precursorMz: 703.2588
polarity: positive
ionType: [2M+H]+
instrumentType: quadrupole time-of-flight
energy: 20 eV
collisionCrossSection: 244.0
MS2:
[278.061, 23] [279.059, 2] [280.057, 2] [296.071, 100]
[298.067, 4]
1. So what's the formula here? C16H21N3O4S
2. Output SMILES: C(C)(C)(C)OC(=O)c1cccc(C)c1NS(=O)(=O)c1ccn(C)n1
